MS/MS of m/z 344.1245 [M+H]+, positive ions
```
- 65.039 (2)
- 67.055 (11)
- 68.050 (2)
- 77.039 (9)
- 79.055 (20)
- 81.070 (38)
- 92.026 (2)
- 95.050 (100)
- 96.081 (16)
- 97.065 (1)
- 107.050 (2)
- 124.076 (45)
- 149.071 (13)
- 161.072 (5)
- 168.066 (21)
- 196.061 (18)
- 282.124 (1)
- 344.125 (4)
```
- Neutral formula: C17H17N3O5
- Exercise: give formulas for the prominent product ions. 124.076 C7H10NO+, 95.050 C6H7O+, 81.070 C6H9+
- Present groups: imide, methoxy, carbamate, benzene ring
- Elucidated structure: c1cc(OC)cc(-c2noc(CN3C(=O)OC4(CCCC4)C3=O)n2)c1
- Which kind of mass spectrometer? Bruker timsTOF Pro 2
- Energy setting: 20/40/60 eV combined
- Collision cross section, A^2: 183.5
